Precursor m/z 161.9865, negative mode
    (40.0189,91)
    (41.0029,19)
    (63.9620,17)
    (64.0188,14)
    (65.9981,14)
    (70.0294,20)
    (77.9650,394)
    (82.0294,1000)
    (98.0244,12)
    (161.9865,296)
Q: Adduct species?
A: [M-H]-
Q: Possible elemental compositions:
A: C7H2ClN3 (+0.3 ppm), C4H5NO4S (-0.9 ppm)
Q: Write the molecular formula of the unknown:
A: C4H5NO4S
Q: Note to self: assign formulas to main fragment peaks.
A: 82.0294 C4H4NO-, 77.9650 NO2S-, 40.0189 C2H2N-
Q: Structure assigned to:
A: Acesulfame
Q: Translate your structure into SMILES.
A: CC1=CC(=O)NS(=O)(=O)O1
Q: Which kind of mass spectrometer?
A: Orbitrap ID-X
Q: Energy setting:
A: NCE 20/30/60 merged
